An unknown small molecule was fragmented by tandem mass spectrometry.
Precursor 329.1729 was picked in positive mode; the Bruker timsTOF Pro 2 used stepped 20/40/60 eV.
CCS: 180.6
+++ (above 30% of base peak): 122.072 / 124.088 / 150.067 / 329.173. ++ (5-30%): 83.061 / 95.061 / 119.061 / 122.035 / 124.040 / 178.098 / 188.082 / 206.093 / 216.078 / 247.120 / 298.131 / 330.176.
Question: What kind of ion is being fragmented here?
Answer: [M+H]+
Question: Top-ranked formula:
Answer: C16H20N6O2
Question: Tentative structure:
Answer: C(=O)(C1CC(=O)N(C)C1c1nccn1C)N1CCCc2n[nH]cc21
